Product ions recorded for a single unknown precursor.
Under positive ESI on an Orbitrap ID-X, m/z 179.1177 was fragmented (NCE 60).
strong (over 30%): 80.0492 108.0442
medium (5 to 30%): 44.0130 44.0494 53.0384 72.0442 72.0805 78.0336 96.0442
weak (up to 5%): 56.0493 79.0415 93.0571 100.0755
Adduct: [M+H]+
Formula: C10H14N2O
Name: Nikethamide
Smiles: CCN(CC)C(=O)c1cccnc1
